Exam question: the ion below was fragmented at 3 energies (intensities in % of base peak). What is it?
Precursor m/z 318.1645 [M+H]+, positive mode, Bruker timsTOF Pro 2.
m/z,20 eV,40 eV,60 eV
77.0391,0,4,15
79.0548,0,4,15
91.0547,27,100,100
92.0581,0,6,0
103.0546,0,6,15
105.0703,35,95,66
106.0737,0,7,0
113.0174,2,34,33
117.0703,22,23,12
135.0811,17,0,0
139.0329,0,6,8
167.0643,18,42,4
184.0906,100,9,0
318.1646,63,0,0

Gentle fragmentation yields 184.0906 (C8H14N3S+) as the main ion, while stronger fragmentation makes 91.0547 (C7H7+) the main ion.
Top-ranked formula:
C17H23N3OS
Top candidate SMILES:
OCCC(NC1CCN(c2nccs2)CC1)c1ccccc1
